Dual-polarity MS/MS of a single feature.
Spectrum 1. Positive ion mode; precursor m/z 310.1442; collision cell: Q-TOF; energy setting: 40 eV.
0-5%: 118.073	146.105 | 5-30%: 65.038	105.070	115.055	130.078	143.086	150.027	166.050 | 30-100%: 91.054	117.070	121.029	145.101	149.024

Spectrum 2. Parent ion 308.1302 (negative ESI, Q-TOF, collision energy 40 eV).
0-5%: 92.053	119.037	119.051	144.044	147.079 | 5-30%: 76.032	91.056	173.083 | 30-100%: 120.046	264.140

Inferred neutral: 309.1369 from 310.1442 as [M+H]+, 309.1375 from 308.1302 as [M-H]-
Formula: C19H19NO3
Fragments: from the [M-H]- precursor, 264.140 C18H18NO-, 173.083 C11H11NO-, 120.046 C7H6NO-, 91.056 C7H7-, 76.032 C6H4-
Smiles: O=C(O)c1ccc(C(=O)NC(Cc2ccccc2)C2CC2)cc1
